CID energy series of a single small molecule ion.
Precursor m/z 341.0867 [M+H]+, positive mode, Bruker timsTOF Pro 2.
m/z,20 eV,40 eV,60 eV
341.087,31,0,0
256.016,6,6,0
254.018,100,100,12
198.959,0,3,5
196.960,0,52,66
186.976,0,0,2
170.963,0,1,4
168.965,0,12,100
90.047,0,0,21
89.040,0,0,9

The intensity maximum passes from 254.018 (C11H13BrNO+) at low energy to 168.965 (C7H6Br+) at high energy.
FRAGMENTS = 254.018 C11H13BrNO+; 196.960 C8H6BrO+; 168.965 C7H6Br+; 90.047 C7H6+
FORMULA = C15H21BrN2O2
SMILES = Cc1cc(Br)cc(C(=O)N(C)CCN2CCOCC2)c1
